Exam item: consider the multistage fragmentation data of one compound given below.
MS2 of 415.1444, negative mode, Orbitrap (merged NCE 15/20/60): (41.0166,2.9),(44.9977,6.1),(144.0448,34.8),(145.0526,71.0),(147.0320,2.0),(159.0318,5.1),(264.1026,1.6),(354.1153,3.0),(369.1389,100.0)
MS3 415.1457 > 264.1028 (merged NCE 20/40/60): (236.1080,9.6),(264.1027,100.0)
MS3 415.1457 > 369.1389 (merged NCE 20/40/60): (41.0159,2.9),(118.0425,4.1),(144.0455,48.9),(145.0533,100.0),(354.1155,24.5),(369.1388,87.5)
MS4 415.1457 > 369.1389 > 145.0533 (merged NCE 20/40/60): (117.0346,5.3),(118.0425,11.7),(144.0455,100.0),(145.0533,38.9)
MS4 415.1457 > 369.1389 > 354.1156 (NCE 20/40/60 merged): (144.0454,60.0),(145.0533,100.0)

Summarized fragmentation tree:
C20H23N4O4S- -(CH2O2)-> C19H21N4O2S- -(C10H14N3OS)-> C9H7NO-
C20H23N4O4S- -(CH2O2)-> C19H21N4O2S- -(CH3)-> C18H18N4O2S-
Precursor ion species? [M+HCOO]-
Composition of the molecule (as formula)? C19H22N4O2S
What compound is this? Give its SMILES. COc1ccc2[nH]cc(CC(=O)NC3CCN(c4nccs4)CC3)c2c1
Name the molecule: 2-(5-methoxy-1H-indol-3-yl)-N-[1-(1,3-thiazol-2-yl)piperidin-4-yl]acetamide
